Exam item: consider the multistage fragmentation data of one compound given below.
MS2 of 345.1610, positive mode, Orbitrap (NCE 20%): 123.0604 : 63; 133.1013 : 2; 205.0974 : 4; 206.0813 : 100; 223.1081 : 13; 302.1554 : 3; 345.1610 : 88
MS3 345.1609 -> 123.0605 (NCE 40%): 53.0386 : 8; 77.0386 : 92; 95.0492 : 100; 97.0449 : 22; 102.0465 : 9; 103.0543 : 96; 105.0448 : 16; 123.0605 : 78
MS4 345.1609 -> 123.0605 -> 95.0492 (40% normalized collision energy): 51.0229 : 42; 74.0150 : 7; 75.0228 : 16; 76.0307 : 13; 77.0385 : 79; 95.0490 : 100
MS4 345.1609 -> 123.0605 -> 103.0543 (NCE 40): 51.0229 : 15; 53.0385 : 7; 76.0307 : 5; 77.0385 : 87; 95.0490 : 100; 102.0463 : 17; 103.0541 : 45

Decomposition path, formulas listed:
C19H22FN2O3+ -(C11H14N2O3)-> C8H8F+ -(FH)-> C8H7+
Adduct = [M+H]+
Formula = C19H21FN2O3
Smiles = Cc1ccc(CNC(=O)c2coc3c2C(=O)NCC(C)(C)C3)cc1F
